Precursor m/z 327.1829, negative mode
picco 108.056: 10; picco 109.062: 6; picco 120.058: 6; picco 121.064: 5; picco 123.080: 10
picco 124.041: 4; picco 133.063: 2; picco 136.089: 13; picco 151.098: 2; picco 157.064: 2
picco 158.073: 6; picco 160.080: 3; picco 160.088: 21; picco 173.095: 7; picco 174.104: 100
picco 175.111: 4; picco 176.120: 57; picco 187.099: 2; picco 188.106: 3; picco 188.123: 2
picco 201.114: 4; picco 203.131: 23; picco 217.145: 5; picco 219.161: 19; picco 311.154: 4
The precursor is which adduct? [M-H]-
Q: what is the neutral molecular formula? C18H24N4O2
Which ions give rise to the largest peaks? 203.131 C11H15N4-; 176.120 C10H14N3-; 174.104 C10H12N3-
Neutral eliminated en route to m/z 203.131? C7H8O2
Structure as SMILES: C1(C2CC2)CN(C(=O)c2ccoc2C)CC1c1nc(C(C)C)n[nH]1
MS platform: Bruker timsTOF Pro 2
Which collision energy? 60 eV
CCS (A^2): 196.6
